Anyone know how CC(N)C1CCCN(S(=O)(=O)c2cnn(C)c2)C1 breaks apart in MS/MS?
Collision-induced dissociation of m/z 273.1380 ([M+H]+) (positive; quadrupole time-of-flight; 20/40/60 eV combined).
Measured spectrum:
81.0457:3[C4H5N2+] 97.0403:6 110.0972:4[C7H12N+] 145.0073:100[C4H5N2O2S+] 174.0340:4[C5H8N3O2S+] 188.0496:45[C6H10N3O2S+] 256.1119:84[C11H18N3O2S+] 273.1384:33[C11H21N4O2S+]
